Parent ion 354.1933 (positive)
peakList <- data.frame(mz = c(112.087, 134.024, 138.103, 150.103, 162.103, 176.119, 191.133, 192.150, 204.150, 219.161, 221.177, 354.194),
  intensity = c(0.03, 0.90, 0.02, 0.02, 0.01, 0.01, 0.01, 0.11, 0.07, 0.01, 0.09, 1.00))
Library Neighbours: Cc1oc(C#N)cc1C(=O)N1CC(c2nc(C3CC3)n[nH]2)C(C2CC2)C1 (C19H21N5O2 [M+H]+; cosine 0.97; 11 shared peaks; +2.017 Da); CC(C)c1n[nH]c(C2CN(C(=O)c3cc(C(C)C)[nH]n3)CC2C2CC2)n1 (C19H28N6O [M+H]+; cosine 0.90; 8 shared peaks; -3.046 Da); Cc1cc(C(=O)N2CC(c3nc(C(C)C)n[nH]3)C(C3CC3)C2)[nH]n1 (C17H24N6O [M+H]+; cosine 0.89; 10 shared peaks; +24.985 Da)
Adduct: [M+H]+
Candidate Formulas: C19H23N5O2 (+2.4 ppm), C11H24F5N5O2 (+2.9 ppm), C16H24F5N3 (-8.5 ppm); 33 CHNOPSFCl formulas within 10 ppm
Formula: C19H23N5O2
Fragments: 221.177 C12H21N4+, 204.150 C12H18N3+, 192.150 C11H18N3+, 134.024 C7H4NO2+
Smiles: Cc1oc(C#N)cc1C(=O)N1CC(c2nc(C(C)C)n[nH]2)C(C2CC2)C1
Instrument: Bruker timsTOF Pro 2
Collision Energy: stepped 20/40/60 eV
Ccs: 190.1
